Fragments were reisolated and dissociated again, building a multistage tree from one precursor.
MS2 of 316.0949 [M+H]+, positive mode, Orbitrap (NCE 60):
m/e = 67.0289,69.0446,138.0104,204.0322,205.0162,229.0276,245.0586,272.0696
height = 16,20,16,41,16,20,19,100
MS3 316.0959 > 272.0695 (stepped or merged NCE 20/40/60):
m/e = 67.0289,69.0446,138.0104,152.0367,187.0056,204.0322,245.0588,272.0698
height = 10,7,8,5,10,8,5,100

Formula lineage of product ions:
C15H15ClN5O+ -(C2H4O)-> C13H11ClN5+
FORMULA: C15H14ClN5O
SMILES: N#Cc1c(N)nc(N2CCOCC2)nc1-c1ccc(Cl)cc1
